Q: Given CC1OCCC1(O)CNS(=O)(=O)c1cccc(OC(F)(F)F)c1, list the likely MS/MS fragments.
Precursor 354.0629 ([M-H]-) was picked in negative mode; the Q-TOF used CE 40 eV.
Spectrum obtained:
1) (84.9902 0.338)
2) (90.0342 0.111)
3) (141.0014 0.027)
4) (153.9968 0.098)
5) (174.0026 0.022)
6) (177.0172 0.025)
7) (224.9838 0.198)
8) (239.9950 1.000)
9) (354.0623 0.043)
